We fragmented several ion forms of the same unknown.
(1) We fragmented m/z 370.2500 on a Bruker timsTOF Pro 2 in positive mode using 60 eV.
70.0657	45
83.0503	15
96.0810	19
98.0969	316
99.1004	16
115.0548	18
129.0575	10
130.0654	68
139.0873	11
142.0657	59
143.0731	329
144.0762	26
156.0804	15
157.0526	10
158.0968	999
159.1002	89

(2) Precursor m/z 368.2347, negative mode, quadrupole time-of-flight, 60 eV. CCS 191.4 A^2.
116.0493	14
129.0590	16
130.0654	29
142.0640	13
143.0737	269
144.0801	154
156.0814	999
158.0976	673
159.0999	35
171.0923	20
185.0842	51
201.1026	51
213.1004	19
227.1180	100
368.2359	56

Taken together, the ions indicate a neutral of 369.2427 from 370.2500 as [M+H]+; 369.2420 from 368.2347 as [M-H]-.
1. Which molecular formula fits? C22H31N3O2
2. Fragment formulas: from the [M-H]- precursor, 227.1180 C14H15N2O-; 158.0976 C11H12N-; 156.0814 C11H10N-; 144.0801 C10H10N-; 143.0737 C10H9N-
3. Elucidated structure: CCc1cccc2c(CC(=O)NC3CCN(CC4CCOC4)CC3)c[nH]c12
4. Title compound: 2-(7-ethyl-1H-indol-3-yl)-N-{1-[(oxolan-3-yl)methyl]piperidin-4-yl}acetamide
